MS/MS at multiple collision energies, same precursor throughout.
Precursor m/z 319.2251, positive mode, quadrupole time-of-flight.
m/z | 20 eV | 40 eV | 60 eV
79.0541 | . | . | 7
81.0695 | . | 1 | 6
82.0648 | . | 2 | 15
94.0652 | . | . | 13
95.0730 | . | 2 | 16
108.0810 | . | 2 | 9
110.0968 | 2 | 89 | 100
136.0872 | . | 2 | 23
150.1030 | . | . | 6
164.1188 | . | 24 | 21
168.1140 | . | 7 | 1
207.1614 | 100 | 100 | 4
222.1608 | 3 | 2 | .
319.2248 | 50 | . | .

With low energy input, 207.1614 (C11H19N4+) is the prominent product ion; with high energy input, 110.0968 (C7H12N+) is.
PRECURSOR_TYPE: [M+H]+. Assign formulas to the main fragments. 207.1614 C11H19N4+; 164.1188 C9H14N3+; 136.0872 C7H10N3+; 110.0968 C7H12N+; 95.0730 C6H9N+; 94.0652 C6H8N+; 82.0648 C5H8N+. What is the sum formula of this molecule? C16H26N6O. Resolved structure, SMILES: Cc1nc(C)n(CC2CCCN(Cc3nnc(C(C)C)o3)C2)n1.
